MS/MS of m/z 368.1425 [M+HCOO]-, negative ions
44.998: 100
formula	C16H19F2N3O2
smiles	O=C1CCCC(C(=O)N2CCN(c3cccc(F)c3F)CC2)N1
instrument	Orbitrap ID-X
collision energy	NCE 15%
